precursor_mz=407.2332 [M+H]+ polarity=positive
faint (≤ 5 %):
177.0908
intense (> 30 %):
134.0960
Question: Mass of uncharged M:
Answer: 406.2256
Question: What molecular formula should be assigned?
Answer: C25H30N2O3
Question: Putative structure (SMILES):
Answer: CC(C)COc1ccc(C(=O)N(Cc2ccc(N(C)C)cc2)Cc2ccco2)cc1
Question: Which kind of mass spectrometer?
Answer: Orbitrap ID-X
Question: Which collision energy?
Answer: NCE 30%
